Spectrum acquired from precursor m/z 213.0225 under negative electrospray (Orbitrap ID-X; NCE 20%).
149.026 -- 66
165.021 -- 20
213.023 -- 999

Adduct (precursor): [M-H]-
neutral_monoisotopic_mass: 214.0302
Possible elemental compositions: C12H7ClN2 (0.0 ppm), C7H4F2N4O2 (-2.1 ppm), C6H8F2O6 (+4.1 ppm), C8H8FN2O2P (-4.5 ppm); 7 CHNOPSFCl formulas within 5 ppm
Chemical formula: C7H4F2N4O2
What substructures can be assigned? carboxylic acid; pyrimidine
Report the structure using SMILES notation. O=C(O)c1cnc2ncnn2c1C(F)F
